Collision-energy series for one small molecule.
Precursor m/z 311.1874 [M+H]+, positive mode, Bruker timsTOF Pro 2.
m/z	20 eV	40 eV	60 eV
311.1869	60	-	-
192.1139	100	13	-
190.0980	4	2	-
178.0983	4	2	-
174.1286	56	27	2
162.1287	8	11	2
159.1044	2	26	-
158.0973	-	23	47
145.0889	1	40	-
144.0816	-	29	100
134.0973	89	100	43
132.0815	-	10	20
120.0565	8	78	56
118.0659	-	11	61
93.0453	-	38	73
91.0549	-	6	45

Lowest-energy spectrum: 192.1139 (C10H14N3O+) on top. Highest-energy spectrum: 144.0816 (C10H10N+) on top.
Question: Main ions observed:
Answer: 192.1139 C10H14N3O+; 174.1286 C12H16N+; 162.1287 C11H16N+; 159.1044 C11H13N+; 158.0973 C11H12N+; 145.0889 C10H11N+; 144.0816 C10H10N+; 134.0973 C9H12N+
Question: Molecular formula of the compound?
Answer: C18H22N4O
Question: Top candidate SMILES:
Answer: CCC1CN(C)c2ccccc2CN1C(=O)c1cnc(C)cn1
Question: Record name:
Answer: 3-ethyl-1-methyl-4-(5-methylpyrazine-2-carbonyl)-2,3,4,5-tetrahydro-1H-1,4-benzodiazepine
